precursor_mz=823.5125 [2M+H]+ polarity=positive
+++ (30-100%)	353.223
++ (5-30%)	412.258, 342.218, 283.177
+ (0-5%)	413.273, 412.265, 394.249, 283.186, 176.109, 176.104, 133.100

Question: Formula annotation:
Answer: C24H33N3O3
Question: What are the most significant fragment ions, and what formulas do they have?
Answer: 412.258 C24H34N3O3+, 353.223 C22H29N2O2+, 342.218 C20H28N3O2+
Question: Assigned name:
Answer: 3-acetamido-N-{[3-(2-methylpropanamido)phenyl]methyl}adamantane-1-carboxamide
Question: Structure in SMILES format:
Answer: CC(=O)NC12CC3CC(C1)CC(C(=O)NCc1cccc(NC(=O)C(C)C)c1)(C3)C2
Question: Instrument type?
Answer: Bruker timsTOF Pro 2
Question: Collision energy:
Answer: 60 eV
Question: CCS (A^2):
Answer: 279.4
